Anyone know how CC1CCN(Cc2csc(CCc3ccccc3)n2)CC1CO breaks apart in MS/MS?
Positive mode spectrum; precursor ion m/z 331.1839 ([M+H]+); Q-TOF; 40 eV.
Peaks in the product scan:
TALL, over 30%: 202.0692 [C12H12NS+] | MEDIUM, 5 to 30%: 70.9953 / 168.0814 / 169.0885 / 204.0683 / 331.1849 [C19H27N2OS+] | SHORT, up to 5%: 132.0814 / 161.0424
